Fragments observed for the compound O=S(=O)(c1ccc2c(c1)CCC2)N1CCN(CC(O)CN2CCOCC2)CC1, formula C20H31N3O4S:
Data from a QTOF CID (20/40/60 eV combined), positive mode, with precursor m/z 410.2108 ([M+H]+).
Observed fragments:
410.2108 | 100
325.1418 | 4
323.1424 | 41
279.1163 | 26
144.1025 | 63
129.1027 | 3
126.0917 | 2
125.1077 | 3
117.0703 | 5
100.0759 | 43
97.0763 | 14
70.0655 | 2
Ion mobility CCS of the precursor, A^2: 196.0
